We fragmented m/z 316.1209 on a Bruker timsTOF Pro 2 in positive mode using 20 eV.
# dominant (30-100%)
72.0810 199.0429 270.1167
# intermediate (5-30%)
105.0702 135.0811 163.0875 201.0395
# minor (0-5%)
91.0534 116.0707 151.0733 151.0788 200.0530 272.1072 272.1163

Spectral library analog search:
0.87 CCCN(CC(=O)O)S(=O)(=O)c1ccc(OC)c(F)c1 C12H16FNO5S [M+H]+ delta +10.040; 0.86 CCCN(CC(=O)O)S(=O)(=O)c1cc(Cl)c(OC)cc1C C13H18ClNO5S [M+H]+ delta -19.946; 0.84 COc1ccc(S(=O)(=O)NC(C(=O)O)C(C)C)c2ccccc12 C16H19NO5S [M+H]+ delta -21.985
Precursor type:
[M+H]+
Uncharged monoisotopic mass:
315.1140
Formula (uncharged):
C14H21NO5S
Peak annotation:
270.1167 C13H20NO3S+, 199.0429 C9H11O3S+, 135.0811 C9H11O+, 105.0702 C8H9+, 72.0810 C4H10N+
Can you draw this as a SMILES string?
CCN(C(C)C(=O)O)S(=O)(=O)c1cc(C)c(OC)c(C)c1
Proposed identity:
2-(N-ethyl-4-methoxy-3,5-dimethylbenzenesulfonamido)propanoic acid
